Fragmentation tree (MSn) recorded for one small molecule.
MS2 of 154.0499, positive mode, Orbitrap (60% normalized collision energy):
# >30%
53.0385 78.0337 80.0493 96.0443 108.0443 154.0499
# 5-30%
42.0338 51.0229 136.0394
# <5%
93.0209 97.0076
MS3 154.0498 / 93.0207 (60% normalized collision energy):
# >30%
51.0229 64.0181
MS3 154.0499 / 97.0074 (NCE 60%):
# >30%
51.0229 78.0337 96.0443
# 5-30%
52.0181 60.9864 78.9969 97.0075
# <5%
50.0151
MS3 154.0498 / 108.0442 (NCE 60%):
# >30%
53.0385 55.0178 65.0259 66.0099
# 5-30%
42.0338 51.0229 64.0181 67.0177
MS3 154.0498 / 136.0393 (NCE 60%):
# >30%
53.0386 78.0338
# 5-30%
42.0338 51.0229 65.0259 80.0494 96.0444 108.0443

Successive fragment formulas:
C7H8NO3+, minus C2H5O2 gives C5H3NO+
C7H8NO3+, minus CH2O2 gives C6H6NO+
C7H8NO3+, minus H2O gives C7H6NO2+
What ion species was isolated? [M+H]+. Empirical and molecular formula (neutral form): C7H7NO3. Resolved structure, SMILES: Cn1cccc(C(=O)O)c1=O.
